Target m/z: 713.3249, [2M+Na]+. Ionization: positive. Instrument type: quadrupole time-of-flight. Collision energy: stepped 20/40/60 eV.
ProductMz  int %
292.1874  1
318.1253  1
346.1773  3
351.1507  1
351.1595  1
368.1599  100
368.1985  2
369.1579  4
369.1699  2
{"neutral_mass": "345.1689", "formula": "C18H23N3O4"}
